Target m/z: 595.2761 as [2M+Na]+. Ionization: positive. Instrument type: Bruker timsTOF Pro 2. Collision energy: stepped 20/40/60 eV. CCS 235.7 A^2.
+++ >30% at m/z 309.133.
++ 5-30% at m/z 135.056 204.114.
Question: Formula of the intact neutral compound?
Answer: C15H18N4O2
Question: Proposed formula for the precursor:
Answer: C30H36N8NaO4+
Question: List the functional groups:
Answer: amide, pyrrolidine, pyrazole
Question: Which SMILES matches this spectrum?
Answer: Cc1cc(C2CCCN2C(=O)c2cc(C3CC3)[nH]n2)no1
